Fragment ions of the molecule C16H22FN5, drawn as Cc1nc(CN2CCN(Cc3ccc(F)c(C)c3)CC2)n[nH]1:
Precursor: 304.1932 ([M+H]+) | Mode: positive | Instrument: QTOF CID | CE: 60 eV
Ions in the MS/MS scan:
abundant (above 30% of base peak)	123.061 [C8H8F+] 77.040 [C6H5+]
less abundant (5-30%)	103.055 [C8H7+] 97.046 [C6H6F+] 96.056 [C4H6N3+] 84.070 [C4H8N2+] 83.061 [C4H7N2+]
low abundance (below 5%)	139.098 [C6H11N4+] 102.047 95.030 [C6H4F+]
CCS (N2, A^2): 179.7
